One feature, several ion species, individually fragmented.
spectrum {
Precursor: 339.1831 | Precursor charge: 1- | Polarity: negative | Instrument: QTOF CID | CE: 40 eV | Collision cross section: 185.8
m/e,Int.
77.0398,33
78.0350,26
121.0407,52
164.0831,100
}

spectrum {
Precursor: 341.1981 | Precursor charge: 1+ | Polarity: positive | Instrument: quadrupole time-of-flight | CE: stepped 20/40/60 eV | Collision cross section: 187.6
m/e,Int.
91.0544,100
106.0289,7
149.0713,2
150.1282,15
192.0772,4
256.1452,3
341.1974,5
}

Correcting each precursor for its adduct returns 340.1904 from 339.1831 as [M-H]-; 340.1908 from 341.1981 as [M+H]+.
{"formula": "C19H24N4O2", "fragments": "from the [M+H]+ precursor, 192.0772 C9H10N3O2+, 150.1282 C10H16N+, 106.0289 C6H4NO+, 91.0544 C7H7+", "smiles": "CC(C)N(Cc1ccccc1)C(=O)NCCNC(=O)c1cccnc1", "name": "N-(2-{[benzyl(propan-2-yl)carbamoyl]amino}ethyl)pyridine-3-carboxamide"}
